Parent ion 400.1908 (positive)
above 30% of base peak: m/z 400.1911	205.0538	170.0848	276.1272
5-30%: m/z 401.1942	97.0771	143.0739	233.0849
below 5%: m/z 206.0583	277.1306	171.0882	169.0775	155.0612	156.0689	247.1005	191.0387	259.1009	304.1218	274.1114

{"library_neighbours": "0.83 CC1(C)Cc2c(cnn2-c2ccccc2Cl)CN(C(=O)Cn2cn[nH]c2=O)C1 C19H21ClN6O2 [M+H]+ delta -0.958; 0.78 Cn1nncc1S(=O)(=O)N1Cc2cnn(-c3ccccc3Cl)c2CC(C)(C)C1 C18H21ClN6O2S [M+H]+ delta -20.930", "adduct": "[M+H]+", "neutral_mass": "399.1826", "formula": "C21H26ClN5O", "fragments": "276.1272 C15H19ClN3+, 233.0849 C13H14ClN2+, 205.0538 C11H10ClN2+, 97.0771 C5H9N2+", "smiles": "CC1(C)Cc2c(cnn2-c2ccccc2Cl)CN(C(=O)C(N)CCCC#N)C1", "instrument": "Bruker timsTOF Pro 2", "collision_energy": "stepped 20/40/60 eV", "ccs": "196.7"}
